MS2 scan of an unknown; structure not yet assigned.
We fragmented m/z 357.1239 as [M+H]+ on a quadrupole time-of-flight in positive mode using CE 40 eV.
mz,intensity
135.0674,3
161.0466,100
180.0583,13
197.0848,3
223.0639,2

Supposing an [M+H]+ ion, M works out to 357.1239 - 1.0073 = 356.1166 Da.
Considering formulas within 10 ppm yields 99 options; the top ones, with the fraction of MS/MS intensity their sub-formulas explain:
C15H16N8OS -0.4 ppm, 100%
C9H15F3N8O4 -0.6 ppm, 100%
C22H16N2O3 +1.5 ppm, 100%
C17H17ClN6O +3.9 ppm, 100%
Candidates C17H17ClN6O and C22H16N2O3 explain the spectrum equally; C17H17ClN6O is correct (+3.9 ppm, RDBE 12).
Major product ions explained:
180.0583 C10H11ClN+, loss of C7H7N5O
161.0466 C7H5N4O+, loss of C10H13ClN2
135.0674 C6H7N4+, loss of C11H11ClN2O
These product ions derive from O=C(Nc1nc2ccccn2n1)NC1CCN(c2cccc(Cl)c2)C1, molecular formula C17H17ClN6O.
